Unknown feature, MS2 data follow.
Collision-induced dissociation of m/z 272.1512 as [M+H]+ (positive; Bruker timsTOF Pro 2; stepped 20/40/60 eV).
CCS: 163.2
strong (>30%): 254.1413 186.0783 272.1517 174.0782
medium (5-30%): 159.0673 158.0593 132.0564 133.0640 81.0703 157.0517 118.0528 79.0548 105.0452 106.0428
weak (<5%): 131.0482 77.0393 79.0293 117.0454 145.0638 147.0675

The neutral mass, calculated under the [M+H]+ assumption, is 272.1512 - 1.0073 = 271.1439 Da.
Tolerance 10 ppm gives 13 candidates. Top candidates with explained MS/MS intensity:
C11H18FN5O2 -2.0 ppm, 15%
C14H17N5O +2.3 ppm, 98%
C10H22FNO6 +3.0 ppm, 58%
C12H22N3O2P -3.8 ppm, 13%
Second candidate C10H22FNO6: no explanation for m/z 174.0782. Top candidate C14H17N5O: C8H8N5+.
Top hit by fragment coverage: C14H17N5O [+2.3 ppm, RDBE 9]
Proposed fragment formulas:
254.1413 C14H16N5+, loss of water (H2O)
186.0783 C9H8N5+, loss of C5H10O
174.0782 C8H8N5+, loss of C6H10O
159.0673 C8H7N4+, loss of C6H11NO
157.0517 C8H5N4+, loss of C6H13NO
132.0564 C7H6N3+, loss of C7H12N2O
118.0528 C7H6N2+, loss of C7H12N3O
81.0703 C6H9+, loss of C8H9N5O
79.0548 C6H7+, loss of C8H11N5O
Correct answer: OC1CCCC1CNc1nccc(-c2cnccn2)n1 with formula C14H17N5O
